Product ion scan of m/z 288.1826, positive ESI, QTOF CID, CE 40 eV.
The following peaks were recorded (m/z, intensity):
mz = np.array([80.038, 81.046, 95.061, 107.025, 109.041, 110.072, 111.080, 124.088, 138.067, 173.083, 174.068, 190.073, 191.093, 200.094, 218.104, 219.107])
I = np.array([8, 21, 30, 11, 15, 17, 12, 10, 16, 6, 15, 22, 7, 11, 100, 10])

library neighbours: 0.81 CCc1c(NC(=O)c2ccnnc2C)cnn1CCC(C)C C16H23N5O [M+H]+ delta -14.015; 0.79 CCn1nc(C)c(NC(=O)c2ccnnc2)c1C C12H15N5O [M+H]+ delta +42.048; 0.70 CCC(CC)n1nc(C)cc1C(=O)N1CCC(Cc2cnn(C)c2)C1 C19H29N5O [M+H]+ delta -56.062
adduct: [M+H]+
formula: C15H21N5O
fragments: 218.104 C10H12N5O+, 190.073 C8H8N5O+, 95.061 C5H7N2+
smiles: CCc1c(NC(=O)c2ccnnc2)cnn1CCC(C)C
